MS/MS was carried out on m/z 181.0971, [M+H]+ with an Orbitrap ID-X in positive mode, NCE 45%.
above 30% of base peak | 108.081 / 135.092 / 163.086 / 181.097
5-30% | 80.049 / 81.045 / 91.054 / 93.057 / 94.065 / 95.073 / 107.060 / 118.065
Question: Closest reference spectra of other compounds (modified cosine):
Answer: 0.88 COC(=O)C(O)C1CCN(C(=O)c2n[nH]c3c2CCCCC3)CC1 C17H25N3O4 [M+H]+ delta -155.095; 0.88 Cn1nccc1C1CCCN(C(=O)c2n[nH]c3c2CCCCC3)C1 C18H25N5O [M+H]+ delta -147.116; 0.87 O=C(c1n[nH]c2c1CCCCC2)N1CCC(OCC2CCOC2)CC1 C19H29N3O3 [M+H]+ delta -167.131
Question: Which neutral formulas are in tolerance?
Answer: C9H12N2O2 (-0.3 ppm), C4H13ClN6 (+4.5 ppm)
Question: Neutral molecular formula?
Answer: C9H12N2O2
Question: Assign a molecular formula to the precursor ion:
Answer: C9H13N2O2+
Question: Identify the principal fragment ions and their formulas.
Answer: 163.086 C9H11N2O+, 135.092 C8H11N2+, 118.065 C8H8N+, 107.060 C6H7N2+, 81.045 C4H5N2+
Question: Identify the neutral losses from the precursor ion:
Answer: H2O (water) to 163.086, CH2O2 (formic acid (or H2O + CO)) to 135.092
Question: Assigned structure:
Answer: O=C(O)c1n[nH]c2c1CCCCC2
